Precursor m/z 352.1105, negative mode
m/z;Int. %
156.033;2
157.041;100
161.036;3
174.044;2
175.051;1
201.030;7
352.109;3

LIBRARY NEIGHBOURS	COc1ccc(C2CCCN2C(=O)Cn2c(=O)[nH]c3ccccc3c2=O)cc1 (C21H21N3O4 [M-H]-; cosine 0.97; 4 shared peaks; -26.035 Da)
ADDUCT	[M-H]-
FORMULA	C19H16FN3O3
SMILES	[nH]1c(=O)n(CC(=O)N2CCc3cccc(F)c3C2)c(=O)c2ccccc12
INSTRUMENT	Bruker timsTOF Pro 2
COLLISION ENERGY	40 eV
CCS	250.7
